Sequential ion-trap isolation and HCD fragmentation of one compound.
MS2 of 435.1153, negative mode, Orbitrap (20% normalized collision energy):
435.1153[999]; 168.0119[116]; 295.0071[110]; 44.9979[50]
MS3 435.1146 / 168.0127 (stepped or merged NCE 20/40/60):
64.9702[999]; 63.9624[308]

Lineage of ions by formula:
C21H24ClN2O4S-, minus C14H18ClNO2 gives C7H6NO2S-
ADDUCT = [M-H]-
FORMULA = C21H25ClN2O4S
SMILES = O=C(COc1ccc(S(=O)(=O)NCc2ccccc2)cc1Cl)N1CCCCCC1
